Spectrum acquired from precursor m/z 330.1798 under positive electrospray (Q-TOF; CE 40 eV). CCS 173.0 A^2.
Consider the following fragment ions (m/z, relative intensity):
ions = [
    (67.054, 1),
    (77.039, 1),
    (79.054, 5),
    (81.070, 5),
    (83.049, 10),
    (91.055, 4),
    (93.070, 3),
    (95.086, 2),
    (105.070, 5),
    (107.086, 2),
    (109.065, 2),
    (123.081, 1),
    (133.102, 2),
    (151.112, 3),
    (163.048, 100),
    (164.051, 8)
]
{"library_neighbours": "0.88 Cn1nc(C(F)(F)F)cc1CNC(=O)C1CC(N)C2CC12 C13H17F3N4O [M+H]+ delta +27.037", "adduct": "[M+H]+", "candidate_formulas": "C12H24N7O2P (-1.2 ppm), C11H28FN5OS2 (+1.8 ppm), C16H22F3N3O (+3.1 ppm), C9H19F4N9 (+7.8 ppm); 34 CHNOPSFCl formulas within 10 ppm", "formula": "C16H22F3N3O", "fragments": "163.048 C6H6F3N2+; 105.070 C8H9+; 91.055 C7H7+; 83.049 C5H7O+; 81.070 C6H9+; 79.054 C6H7+", "smiles": "Cn1cc(CNC2C3CCOC3C23CCCC3)c(C(F)(F)F)n1"}
